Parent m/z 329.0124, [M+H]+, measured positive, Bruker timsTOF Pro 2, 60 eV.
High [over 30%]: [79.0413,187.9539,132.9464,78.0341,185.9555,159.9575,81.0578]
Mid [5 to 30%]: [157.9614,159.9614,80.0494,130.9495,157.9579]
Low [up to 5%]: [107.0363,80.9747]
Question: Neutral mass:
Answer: 328.0034
Question: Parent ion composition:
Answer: C10H13BrF3N2O2+
Question: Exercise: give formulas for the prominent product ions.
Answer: 81.0578 C5H7N+; 79.0413 C5H5N+; 78.0341 C5H4N+
Question: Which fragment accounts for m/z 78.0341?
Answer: C5H4N+
Question: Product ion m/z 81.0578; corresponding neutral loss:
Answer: C5H6BrF3NO2
Question: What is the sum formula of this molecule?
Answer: C10H12BrF3N2O2
Question: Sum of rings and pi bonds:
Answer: 4
Question: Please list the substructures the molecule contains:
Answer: amide; alcohol; trifluoromethyl; aryl bromide
Question: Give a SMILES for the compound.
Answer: Cn1cc(Br)cc1C(=O)NCCC(O)C(F)(F)F
